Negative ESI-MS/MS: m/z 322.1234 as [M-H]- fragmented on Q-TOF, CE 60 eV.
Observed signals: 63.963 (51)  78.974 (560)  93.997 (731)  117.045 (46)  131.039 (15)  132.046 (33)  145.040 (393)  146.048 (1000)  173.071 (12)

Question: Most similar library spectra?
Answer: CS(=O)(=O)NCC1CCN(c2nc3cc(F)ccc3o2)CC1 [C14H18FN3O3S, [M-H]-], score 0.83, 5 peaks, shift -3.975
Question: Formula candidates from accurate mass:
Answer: C15H21N3O3S (+1.0 ppm), C10H21F4N3O2S (+5.0 ppm), C7H20ClF2N7O3 (+7.0 ppm), C11H17N9OS (+9.3 ppm); 42 CHNOPSFCl formulas within 10 ppm
Question: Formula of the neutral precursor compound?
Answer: C15H21N3O3S
Question: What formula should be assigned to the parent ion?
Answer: C15H20N3O3S-
Question: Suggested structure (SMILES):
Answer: Cc1ccc2oc(N3CCC(CNS(C)(=O)=O)CC3)nc2c1
